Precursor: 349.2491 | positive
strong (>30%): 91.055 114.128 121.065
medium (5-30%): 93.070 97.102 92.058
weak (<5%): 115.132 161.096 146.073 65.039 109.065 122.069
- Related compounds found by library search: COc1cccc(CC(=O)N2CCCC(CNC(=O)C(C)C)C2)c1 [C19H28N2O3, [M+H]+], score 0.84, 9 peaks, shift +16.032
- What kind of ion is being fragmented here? [M+H]+
- Formulas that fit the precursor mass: C20H32N2O3 (+1.5 ppm), C17H33FN2O4 (-1.8 ppm), C18H37O4P (-3.2 ppm); 16 CHNOPSFCl formulas within 10 ppm
- What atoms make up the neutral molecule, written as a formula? C20H32N2O3
- Class-specific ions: 91.055 = benzyl/tropylium
- Assigned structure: OCC(C)(Cc1ccccc1OC)NCC(=O)N1C(C)CCCC1C
- Which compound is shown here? 1-(2,6-dimethylpiperidin-1-yl)-2-{[1-hydroxy-3-(2-methoxyphenyl)-2-methylpropan-2-yl]amino}ethan-1-one
- Instrument: Bruker timsTOF Pro 2
- Energy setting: 60 eV
- Collision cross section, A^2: 188.3
